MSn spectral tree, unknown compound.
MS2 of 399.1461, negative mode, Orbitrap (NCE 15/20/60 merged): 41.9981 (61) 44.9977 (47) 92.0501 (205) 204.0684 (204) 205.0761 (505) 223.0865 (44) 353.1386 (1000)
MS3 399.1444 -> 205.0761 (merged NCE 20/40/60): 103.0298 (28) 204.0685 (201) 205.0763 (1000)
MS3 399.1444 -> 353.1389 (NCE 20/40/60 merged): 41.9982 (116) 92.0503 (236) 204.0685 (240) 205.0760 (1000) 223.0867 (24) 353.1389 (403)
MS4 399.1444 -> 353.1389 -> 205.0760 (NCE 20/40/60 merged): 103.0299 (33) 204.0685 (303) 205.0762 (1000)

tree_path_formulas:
C23H19N4O3- -(C9H10N2O3)-> C14H9N2-
C23H19N4O3- -(CH2O2)-> C22H17N4O- -(C8H8N2O)-> C14H9N2-
Ionized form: [M+HCOO]-. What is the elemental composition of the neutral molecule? C22H18N4O. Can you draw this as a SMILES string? O=C(NCCc1ccncc1)c1cc(-c2ccncc2)nc2ccccc12.
